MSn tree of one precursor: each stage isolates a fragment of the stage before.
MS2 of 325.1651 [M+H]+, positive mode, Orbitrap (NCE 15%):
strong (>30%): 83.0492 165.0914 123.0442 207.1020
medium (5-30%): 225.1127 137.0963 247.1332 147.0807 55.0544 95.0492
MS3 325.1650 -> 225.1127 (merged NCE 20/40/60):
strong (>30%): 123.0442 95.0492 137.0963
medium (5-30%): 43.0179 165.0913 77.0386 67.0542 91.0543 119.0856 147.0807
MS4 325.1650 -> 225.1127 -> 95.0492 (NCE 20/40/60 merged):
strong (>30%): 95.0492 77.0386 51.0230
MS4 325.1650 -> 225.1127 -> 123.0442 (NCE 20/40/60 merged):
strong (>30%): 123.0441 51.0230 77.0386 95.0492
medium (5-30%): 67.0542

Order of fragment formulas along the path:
C17H25O6+ -(C5H8O2)-> C12H17O4+ -(C6H10O3)-> C6H7O+
C17H25O6+ -(C5H8O2)-> C12H17O4+ -(C5H10O2)-> C7H7O2+
{"formula": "C17H24O6", "class": "Monoterpenoids", "np_class": "Terpenoids / Sesquiterpenoids", "smiles": "CC=C(C)C(=O)OC1C=C(CO)C(=O)C(OC(C)=O)C1C(C)C"}
